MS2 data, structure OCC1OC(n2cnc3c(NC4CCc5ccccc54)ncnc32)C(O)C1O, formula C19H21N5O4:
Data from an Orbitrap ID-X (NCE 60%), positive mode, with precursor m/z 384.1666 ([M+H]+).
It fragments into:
188.0951 70
161.0839 193
136.0620 999 C5H6N5+
117.0700 199 C9H9+
